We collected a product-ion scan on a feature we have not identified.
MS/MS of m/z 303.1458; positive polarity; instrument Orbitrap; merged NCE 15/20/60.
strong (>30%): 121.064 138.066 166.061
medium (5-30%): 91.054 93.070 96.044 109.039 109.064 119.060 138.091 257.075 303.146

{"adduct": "[M+H]+", "formula": "C15H18N4O3", "smiles": "COc1ccccc1CNC(=O)Cn1c(N)nc(C)cc1=O", "name": "2-(2-AMINO-4-METHYL-6-OXO-1,6-DIHYDROPYRIMIDIN-1-YL)-N-[(2-METHOXYPHENYL)METHYL]ACETAMIDE"}
